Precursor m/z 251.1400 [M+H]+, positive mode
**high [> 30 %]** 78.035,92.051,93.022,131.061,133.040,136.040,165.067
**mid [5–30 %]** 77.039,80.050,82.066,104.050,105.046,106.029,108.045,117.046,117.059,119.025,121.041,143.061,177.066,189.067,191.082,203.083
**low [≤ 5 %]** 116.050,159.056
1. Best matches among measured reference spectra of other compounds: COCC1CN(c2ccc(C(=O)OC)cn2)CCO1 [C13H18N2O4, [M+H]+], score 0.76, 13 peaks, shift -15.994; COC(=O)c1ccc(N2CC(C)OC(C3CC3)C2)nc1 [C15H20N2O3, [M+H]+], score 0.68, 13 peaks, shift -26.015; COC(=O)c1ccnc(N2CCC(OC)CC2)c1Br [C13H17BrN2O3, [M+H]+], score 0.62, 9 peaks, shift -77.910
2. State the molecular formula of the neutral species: C13H18N2O3
3. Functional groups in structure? ester, methoxy, pyridine, piperidine
4. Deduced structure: COC(=O)c1ccc(N2CCC(OC)CC2)nc1
5. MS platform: Bruker timsTOF Pro 2
6. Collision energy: 60 eV
